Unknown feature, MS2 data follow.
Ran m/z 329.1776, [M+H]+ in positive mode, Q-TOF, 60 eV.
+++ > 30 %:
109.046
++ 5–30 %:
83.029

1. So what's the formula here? C18H21FN4O
2. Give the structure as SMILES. C1C(NC(=O)C2CC2)CN1Cc1cnn(Cc2ccc(F)cc2)c1
